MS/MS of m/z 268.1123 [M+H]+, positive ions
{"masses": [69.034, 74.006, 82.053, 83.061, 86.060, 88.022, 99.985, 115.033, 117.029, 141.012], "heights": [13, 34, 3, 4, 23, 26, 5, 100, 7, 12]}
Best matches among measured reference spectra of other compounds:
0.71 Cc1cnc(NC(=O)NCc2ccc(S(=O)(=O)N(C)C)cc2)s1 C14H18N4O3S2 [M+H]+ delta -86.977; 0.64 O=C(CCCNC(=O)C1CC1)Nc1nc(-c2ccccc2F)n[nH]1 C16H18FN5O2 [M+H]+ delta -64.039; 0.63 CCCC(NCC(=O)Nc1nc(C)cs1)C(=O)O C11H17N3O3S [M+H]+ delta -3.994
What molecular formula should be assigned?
C12H17N3O2S
Translate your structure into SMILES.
Cc1cc(NC(=O)CCCNC(=O)C2CC2)sn1
MS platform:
Bruker timsTOF Pro 2
Collision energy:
60 eV
CCS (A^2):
161.0
